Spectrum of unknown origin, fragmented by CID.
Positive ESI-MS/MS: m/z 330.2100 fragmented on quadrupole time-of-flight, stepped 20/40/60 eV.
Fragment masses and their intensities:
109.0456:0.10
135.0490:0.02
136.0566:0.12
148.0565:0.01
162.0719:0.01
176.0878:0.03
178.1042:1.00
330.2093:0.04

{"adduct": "[M+H]+", "formula": "C18H24FN5", "smiles": "Fc1cccc(N2CCCC2)c1CN1CCCC(c2nnc[nH]2)C1", "name": "1-{[2-fluoro-6-(pyrrolidin-1-yl)phenyl]methyl}-3-(4H-1,2,4-triazol-3-yl)piperidine"}
